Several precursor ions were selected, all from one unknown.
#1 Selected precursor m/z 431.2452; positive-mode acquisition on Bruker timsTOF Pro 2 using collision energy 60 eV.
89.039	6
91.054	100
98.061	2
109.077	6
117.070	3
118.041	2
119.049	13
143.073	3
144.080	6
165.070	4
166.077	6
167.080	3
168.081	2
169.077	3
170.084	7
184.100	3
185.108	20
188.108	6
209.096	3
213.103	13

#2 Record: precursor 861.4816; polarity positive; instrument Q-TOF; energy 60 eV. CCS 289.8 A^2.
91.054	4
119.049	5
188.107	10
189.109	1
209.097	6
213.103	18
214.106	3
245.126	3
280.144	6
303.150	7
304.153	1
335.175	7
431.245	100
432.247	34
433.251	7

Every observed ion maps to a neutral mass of 430.2379 from 431.2452 as [M+H]+, 430.2372 from 861.4816 as [2M+H]+.
Anyone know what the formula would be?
C26H30N4O2
Exercise: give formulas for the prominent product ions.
from the [M+H]+ precursor, 213.103 C13H13N2O+, 185.108 C12H13N2+, 170.084 C11H10N2+, 119.049 C8H7O+, 91.054 C7H7+
Inferred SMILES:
Cc1cc(C)n(Cc2cccc(C(=O)N3CC4OCCN(Cc5ccccc5)C4C3)c2)n1
